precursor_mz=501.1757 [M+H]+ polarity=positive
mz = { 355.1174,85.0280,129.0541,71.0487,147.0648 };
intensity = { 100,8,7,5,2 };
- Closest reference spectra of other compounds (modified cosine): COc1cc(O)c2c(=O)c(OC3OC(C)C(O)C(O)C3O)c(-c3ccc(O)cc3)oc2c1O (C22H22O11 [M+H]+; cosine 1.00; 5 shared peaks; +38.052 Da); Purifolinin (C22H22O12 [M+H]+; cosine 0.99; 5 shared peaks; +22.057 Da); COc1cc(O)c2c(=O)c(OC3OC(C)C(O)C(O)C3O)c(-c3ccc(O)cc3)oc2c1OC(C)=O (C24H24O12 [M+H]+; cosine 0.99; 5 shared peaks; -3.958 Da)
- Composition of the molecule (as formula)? C26H28O10
- Proposed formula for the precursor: C26H29O10+
- Which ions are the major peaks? 355.1174 C20H19O6+, 129.0541 C6H9O3+, 85.0280 C4H5O2+, 71.0487 C4H7O+
- Which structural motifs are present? phenol, alcohol, glycoside, benzene ring, prenyl
- Write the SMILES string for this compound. CC(C)=CCc1c(O)cc(O)c2c(=O)c(OC3OC(C)C(O)C(O)C3O)c(-c3ccc(O)cc3)oc12
- Which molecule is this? Baohuoside II
- Instrument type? Orbitrap ID-X
- Which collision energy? NCE 15
